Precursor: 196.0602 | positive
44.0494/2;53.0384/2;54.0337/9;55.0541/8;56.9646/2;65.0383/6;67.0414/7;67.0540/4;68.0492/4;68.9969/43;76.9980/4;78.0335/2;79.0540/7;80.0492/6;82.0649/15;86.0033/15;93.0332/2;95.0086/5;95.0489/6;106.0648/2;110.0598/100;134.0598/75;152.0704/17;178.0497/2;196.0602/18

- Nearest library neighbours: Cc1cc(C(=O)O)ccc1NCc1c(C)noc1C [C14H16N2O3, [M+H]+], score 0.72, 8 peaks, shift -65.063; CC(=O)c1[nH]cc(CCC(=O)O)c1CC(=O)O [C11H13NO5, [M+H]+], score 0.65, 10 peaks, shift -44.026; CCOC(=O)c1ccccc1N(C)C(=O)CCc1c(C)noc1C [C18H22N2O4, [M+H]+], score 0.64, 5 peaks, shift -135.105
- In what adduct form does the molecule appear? [M+H]+
- Elemental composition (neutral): C9H9NO4
- What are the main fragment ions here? 152.0704 C8H10NO2+, 134.0598 C8H8NO+, 110.0598 C6H8NO+
- Which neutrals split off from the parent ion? CO2 (carbon dioxide) to 152.0704
- Which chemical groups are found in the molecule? carboxylic acid, pyridine
- Structure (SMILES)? O=C(O)c1c(O)cc(=O)n2c1CCC2
- Instrument: Orbitrap ID-X
- Which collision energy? NCE 60%
